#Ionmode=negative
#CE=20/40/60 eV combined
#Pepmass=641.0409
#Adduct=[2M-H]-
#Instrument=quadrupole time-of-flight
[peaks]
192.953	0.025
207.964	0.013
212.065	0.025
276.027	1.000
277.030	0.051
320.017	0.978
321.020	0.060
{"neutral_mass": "321.0238", "formula": "C12H13ClFNO4S", "fragments": "320.017 C12H12ClFNO4S-", "name": "(3S)-1-(3-chloro-5-fluorobenzenesulfonyl)piperidine-3-carboxylic acid", "smiles": "O=C(O)C1CCCN(S(=O)(=O)c2cc(F)cc(Cl)c2)C1"}
